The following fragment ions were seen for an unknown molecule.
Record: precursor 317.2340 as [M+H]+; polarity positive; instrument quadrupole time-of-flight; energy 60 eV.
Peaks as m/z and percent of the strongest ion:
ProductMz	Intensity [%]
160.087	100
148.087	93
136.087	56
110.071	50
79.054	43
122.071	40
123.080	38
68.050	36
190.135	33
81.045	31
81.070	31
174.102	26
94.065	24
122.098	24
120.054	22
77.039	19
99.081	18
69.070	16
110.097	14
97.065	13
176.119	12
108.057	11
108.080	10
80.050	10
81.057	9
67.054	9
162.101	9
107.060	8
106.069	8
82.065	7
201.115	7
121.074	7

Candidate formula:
C18H28N4O
Can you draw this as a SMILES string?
C1CC(CN2CC(c3nc(C4CC4)n[nH]3)C(C3CC3)C2)CCO1
Give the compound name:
3-cyclopropyl-5-[(3R,4R)-4-cyclopropyl-1-[(oxan-4-yl)methyl]pyrrolidin-3-yl]-1H-1,2,4-triazole
